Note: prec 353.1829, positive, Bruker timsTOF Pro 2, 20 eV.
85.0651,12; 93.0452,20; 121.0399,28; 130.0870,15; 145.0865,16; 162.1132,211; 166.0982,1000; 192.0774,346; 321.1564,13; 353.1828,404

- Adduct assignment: [M+H]+
- Neutral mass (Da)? 352.1747
- Give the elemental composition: C16H24N4O5
- What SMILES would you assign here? COCC(C)(CC(=O)OC)NC(=O)Nc1ccnc(C(=O)N(C)C)c1
